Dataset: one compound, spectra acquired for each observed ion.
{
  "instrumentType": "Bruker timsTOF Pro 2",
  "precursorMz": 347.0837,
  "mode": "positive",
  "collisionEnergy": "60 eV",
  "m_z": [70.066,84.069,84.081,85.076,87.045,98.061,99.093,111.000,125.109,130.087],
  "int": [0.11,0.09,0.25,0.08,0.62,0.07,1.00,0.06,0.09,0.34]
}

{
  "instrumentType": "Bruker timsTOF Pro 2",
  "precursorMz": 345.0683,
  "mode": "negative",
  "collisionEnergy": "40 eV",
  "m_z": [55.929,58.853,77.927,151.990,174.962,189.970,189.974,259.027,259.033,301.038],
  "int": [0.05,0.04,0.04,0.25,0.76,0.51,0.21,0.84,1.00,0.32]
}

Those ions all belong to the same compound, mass 346.0764 from 347.0837 as [M+H]+; 346.0756 from 345.0683 as [M-H]-.
{"formula": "C14H19ClN2O4S", "fragments": "from the [M+H]+ precursor, 130.087 C6H12NO2+; 99.093 C5H11N2+; 87.045 C4H7O2+; 84.081 C5H10N+; 70.066 C4H8N+", "smiles": "O=C(O)CCCN1CCN(S(=O)(=O)c2ccc(Cl)cc2)CC1"}
